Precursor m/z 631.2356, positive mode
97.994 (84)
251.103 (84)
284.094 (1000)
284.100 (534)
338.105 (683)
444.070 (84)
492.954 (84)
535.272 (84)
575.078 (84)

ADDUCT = [2M+H]+
FORMULA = C14H21NO5S
GROUPS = amide; sulfone; methoxy; furan
SMILES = COCc1ccc(C(=O)N2CCC(C)(C)S(=O)(=O)CC2)o1
NAME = 4-[5-(methoxymethyl)furan-2-carbonyl]-7,7-dimethyl-1lambda6,4-thiazepane-1,1-dione
INSTRUMENT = Bruker timsTOF Pro 2
COLLISION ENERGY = 20 eV
CCS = 226.9
